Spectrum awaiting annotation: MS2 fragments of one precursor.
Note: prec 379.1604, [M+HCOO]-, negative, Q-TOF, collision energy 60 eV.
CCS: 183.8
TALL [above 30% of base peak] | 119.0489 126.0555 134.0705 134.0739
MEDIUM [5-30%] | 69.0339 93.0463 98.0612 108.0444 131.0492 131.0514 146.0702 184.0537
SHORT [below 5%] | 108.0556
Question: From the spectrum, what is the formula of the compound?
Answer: C14H21F3N4O2
Question: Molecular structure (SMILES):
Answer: Cc1nn(C)c(C)c1C(NC(=O)NCC1(CO)CC1)C(F)(F)F
